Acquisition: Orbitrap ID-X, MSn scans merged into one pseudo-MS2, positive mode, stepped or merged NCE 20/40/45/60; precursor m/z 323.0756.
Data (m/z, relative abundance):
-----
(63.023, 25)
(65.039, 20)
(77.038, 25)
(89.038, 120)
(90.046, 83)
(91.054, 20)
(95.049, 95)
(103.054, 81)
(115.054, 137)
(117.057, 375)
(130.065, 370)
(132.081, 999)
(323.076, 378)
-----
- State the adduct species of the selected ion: [M+H]+
- Neutral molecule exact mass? 322.0684
- Formulas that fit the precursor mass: C16H13ClF2N2O (-0.4 ppm), C14H9F3N4O2 (+1.7 ppm), C12H6N10O2 (+2.5 ppm), C16H15FO4S (+2.5 ppm); 41 CHNOPSFCl formulas within 5 ppm
- Best-fit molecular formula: C16H13ClF2N2O
- For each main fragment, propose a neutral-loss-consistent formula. 132.081 C9H10N+, 130.065 C9H8N+, 117.057 C8H7N+, 115.054 C9H7+, 89.038 C7H5+
- In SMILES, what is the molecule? O=C(NC1CCc2ncccc2C1)c1cc(F)c(Cl)cc1F
